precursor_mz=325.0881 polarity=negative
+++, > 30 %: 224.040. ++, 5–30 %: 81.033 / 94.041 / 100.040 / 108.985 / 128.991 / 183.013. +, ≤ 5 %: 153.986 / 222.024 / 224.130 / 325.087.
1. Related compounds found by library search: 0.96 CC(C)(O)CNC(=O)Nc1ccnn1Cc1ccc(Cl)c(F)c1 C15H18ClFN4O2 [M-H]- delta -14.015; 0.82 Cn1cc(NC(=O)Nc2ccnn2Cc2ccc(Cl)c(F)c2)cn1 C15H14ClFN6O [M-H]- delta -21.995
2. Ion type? [M-H]-
3. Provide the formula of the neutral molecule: C14H16ClFN4O2
4. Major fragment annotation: 224.040 C10H8ClFN3-, 128.991 C6H3ClF-, 108.985 C6H2Cl-, 100.040 C4H6NO2-, 94.041 C4H4N3-
5. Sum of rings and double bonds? 8
6. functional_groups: alcohol, urea, benzene ring, pyrazole, aryl fluoride, aryl chloride
7. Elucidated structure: CC(CO)NC(=O)Nc1ccnn1Cc1ccc(Cl)c(F)c1
8. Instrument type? Bruker timsTOF Pro 2
9. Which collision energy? stepped 20/40/60 eV
10. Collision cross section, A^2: 174.9
